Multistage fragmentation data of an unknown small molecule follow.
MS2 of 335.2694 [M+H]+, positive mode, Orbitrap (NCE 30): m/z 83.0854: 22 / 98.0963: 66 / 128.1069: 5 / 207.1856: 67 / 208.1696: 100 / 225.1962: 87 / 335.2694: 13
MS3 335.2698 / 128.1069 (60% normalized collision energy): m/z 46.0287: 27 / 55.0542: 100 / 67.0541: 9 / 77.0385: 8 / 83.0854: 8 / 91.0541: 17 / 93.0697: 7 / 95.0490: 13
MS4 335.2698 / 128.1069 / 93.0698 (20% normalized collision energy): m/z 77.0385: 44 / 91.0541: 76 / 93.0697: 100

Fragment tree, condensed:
C20H35N2O2+, minus C13H21NO gives C7H14NO+, minus H5NO gives C7H9+
- Which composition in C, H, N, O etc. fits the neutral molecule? C20H34N2O2
- Chemical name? N-{2-[(cyclohexylcarbonyl)amino]cyclohexyl}cyclohexanecarboxamide
- Canonical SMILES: O=C(NC1CCCCC1NC(=O)C1CCCCC1)C1CCCCC1
